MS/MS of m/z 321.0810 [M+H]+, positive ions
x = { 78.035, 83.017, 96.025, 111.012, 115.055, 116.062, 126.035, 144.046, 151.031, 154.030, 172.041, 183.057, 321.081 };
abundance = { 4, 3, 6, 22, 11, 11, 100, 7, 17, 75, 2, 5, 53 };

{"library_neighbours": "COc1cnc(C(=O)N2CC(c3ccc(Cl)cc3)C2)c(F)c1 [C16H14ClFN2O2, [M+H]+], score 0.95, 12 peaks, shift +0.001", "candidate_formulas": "C8H12F4N4O5 (-2.1 ppm), C16H14ClFN2O2 (+2.9 ppm), C10H15F3O8 (+5.7 ppm); 79 CHNOPSFCl formulas within 10 ppm", "formula": "C16H14ClFN2O2", "smiles": "COc1cnc(C(=O)N2CC(c3cccc(Cl)c3)C2)c(F)c1", "instrument": "Bruker timsTOF Pro 2", "collision_energy": "20/40/60 eV combined", "ccs": "173.3"}
